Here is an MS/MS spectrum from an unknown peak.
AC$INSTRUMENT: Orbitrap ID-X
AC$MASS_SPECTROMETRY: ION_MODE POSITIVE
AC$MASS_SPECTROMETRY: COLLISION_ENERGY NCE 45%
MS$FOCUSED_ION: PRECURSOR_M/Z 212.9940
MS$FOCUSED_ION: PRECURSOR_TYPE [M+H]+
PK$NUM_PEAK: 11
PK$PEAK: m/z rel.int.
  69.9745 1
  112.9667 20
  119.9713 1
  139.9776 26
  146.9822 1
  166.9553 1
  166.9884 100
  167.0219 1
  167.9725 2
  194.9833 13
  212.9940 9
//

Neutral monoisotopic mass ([M+H]+): 212.9940 - 1.0073 = 211.9867 Da
formula_candidates=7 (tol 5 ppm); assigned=C5H3F3N2O2S; error=0.0 ppm; rdbe=4
Which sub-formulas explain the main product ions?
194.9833 C5H2F3N2OS+, loss of water (H2O)
166.9884 C4H2F3N2S+, loss of formic acid (or H2O + CO) (CH2O2)
Annotation: Nc1nc(C(=O)O)c(C(F)(F)F)s1, C5H3F3N2O2S
